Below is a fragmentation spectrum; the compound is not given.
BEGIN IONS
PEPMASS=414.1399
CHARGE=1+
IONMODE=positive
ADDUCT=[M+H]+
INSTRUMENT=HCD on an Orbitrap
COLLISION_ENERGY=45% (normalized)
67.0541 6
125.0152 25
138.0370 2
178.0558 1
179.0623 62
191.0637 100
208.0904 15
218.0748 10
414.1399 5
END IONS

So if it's [M+H]+, the molecule itself is 414.1399 - 1.0073 = 413.1326 Da.
formula_candidates=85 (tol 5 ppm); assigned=C22H24ClN3OS; error=-0.6 ppm; rdbe=12
Peak-by-peak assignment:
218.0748 C11H12N3S+, loss of C11H13ClO
208.0904 C10H14N3S+, loss of C12H11ClO
191.0637 C10H11N2S+, loss of C12H14ClNO
179.0623 C11H12Cl+, loss of C11H13N3OS
125.0152 C7H6Cl+, loss of C15H19N3OS; chlorobenzyl
67.0541 C5H7+, loss of C17H18ClN3OS
Possible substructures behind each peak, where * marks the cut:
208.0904 *NCCc1nc(-c2cccs2)cn1C
191.0637 *CCc1nc(-c2cccs2)cn1C
179.0623 *C1(c2ccc(Cl)cc2)CCCC1
67.0541 *C1(*)CCCC1
Compound: Cn1cc(-c2cccs2)nc1CCNC(=O)C1(c2ccc(Cl)cc2)CCCC1; Formula: C22H24ClN3OS
